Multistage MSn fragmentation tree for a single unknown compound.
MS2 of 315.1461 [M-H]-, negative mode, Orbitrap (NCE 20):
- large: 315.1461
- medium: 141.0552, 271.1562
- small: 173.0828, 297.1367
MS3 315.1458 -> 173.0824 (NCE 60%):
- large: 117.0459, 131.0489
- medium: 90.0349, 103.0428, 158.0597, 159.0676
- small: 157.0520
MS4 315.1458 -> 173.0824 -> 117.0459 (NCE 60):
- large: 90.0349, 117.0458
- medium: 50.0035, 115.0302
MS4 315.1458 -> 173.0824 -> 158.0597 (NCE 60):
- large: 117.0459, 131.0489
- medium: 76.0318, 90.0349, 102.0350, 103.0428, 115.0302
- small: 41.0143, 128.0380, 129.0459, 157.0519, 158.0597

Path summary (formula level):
C16H19N4O3- -(C7H10O3)-> C9H9N4- -(C2H4N2)-> C7H5N2-
C16H19N4O3- -(C7H10O3)-> C9H9N4- -(CH3)-> C8H6N4-
What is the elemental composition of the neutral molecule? C16H20N4O3. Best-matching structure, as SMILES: Cn1cnnc1-c1cccc(NC(=O)CC(C)(C)CC(=O)O)c1. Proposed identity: 3,3-dimethyl-5-{[3-(4-methyl-4H-1,2,4-triazol-3-yl)phenyl]amino}-5-oxopentanoic acid.
